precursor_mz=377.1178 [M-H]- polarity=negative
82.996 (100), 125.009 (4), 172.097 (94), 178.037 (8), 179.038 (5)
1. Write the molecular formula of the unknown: C18H22N2O5S
2. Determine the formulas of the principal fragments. 172.097 C8H14NO3-, 82.996 C4H3S-
3. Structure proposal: Cc1oc(-c2cccs2)nc1CC(=O)N(CCC(=O)O)CC1CCCO1
4. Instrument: Bruker timsTOF Pro 2
5. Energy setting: 60 eV
6. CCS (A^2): 205.9
